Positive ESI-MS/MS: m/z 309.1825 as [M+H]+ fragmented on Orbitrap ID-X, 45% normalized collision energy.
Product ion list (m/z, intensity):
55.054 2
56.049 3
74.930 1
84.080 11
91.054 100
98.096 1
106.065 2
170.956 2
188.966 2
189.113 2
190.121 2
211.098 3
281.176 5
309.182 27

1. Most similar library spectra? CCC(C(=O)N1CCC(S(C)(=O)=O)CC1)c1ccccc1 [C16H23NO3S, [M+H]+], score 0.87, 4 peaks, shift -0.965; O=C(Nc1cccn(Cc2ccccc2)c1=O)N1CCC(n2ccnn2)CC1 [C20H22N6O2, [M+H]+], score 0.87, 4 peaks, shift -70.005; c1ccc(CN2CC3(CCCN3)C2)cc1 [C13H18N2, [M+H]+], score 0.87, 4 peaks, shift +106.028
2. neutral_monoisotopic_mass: 308.1749
3. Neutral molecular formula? C17H20N6
4. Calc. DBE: 11
5. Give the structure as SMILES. CC1CCN(c2ncnc3c2nnn3Cc2ccccc2)CC1
